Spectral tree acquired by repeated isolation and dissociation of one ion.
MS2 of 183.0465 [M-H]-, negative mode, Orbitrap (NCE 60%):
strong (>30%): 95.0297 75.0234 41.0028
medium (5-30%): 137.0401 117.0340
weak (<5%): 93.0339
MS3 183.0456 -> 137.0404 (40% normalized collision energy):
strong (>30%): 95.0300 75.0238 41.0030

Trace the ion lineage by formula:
C9H8FO3- -(CH2O2)-> C8H6FO-
What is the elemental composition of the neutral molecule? C9H9FO3
Identify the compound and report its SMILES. CC(O)(C(=O)O)c1cccc(F)c1
Which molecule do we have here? 2-(3-fluorophenyl)-2-hydroxypropanoic acid
